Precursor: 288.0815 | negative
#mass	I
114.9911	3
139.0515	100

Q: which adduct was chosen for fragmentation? [M-H]-
Formula: C14H15N3O2S
Precursor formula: C14H14N3O2S-
Connectivity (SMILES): O=C(Nc1nnc(Cc2ccccc2)s1)C1CCCO1
What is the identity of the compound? N-(5-benzyl-1,3,4-thiadiazol-2-yl)oxolane-2-carboxamide
MS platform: Bruker timsTOF Pro 2
Collision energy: 40 eV
Collision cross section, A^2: 173.3
